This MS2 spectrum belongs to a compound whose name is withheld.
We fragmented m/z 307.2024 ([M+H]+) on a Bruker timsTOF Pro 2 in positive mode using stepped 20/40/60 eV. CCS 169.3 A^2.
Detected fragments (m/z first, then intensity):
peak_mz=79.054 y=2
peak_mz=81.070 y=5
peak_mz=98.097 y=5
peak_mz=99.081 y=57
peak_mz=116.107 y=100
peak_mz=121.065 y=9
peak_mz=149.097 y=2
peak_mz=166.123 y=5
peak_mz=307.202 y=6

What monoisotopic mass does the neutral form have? 306.1943
Fingerprint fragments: 121.065 = methoxybenzyl
From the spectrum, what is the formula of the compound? C17H26N2O3
Determine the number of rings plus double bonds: 6
Structural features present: methoxy; urea; benzene ring
SMILES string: COc1ccc(CCCNC(=O)NC(C)C2CCCO2)cc1
What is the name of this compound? 1-[3-(4-methoxyphenyl)propyl]-3-[1-(oxolan-2-yl)ethyl]urea
